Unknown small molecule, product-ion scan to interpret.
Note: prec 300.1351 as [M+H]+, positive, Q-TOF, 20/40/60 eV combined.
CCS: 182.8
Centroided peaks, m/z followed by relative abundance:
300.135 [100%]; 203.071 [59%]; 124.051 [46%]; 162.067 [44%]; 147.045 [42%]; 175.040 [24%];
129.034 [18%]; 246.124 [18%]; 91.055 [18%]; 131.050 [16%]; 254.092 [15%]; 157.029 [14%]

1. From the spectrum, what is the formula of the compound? C16H17N3O3
2. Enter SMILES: CCOc1cccc2c1OCC(C(=O)Nc1cnn(C)c1)=C2
